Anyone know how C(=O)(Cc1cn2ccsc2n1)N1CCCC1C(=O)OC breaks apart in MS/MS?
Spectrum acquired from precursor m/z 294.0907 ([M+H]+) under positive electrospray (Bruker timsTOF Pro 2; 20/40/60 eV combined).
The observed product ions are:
(294.091,57) <C13H16N3O3S+>
(262.066,6) <C12H12N3O2S+>
(234.070,41) <C11H12N3OS+>
(165.013,39) <C7H5N2OS+>
(137.018,100) <C6H5N2S+>
(130.087,12) <C6H12NO2+>
(111.002,24)
(70.066,3) <C4H8N+>
CCS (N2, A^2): 165.2
